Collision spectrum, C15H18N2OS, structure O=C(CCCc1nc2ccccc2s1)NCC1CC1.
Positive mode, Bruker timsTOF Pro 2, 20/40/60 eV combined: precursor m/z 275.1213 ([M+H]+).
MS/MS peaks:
275.1223 13 C15H19N2OS+
204.0493 100 C11H10NOS+
176.0539 56 C10H10NS+
162.0382 11 C9H8NS+
150.0374 2 C8H8NS+
148.0224 13 C8H6NS+
109.0116 9
Ion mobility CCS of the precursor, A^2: 164.7
